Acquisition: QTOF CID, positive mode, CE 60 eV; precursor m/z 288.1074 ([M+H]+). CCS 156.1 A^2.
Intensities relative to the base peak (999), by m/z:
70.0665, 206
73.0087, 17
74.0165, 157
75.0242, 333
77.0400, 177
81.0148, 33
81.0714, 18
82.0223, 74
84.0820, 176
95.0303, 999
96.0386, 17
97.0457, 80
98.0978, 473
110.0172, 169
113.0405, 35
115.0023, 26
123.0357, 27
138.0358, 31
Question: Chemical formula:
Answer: C13H18FNO3S
Question: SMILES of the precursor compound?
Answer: COc1ccc(F)cc1S(=O)(=O)N1CCCCCC1
